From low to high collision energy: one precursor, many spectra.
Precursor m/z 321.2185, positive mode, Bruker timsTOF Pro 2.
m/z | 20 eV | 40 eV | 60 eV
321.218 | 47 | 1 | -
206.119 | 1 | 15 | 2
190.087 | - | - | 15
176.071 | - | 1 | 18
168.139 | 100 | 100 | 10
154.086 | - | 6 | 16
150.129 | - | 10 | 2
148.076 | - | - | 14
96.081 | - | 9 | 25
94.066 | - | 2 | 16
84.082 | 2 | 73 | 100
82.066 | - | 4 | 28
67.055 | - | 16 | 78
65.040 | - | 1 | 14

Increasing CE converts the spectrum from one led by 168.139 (C10H18NO+) to one led by 84.082 (C5H10N+).
ADDUCT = [M+H]+
FRAGMENTS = 206.119 C12H16NO2+; 190.087 C11H12NO2+; 176.071 C10H10NO2+; 168.139 C10H18NO+; 154.086 C8H12NO2+; 150.129 C10H16N+; 148.076 C9H10NO+; 96.081 C6H10N+
FORMULA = C18H28N2O3
SMILES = COc1cc(NC2CCN(CC3(O)CCC3)CC2)cc(OC)c1
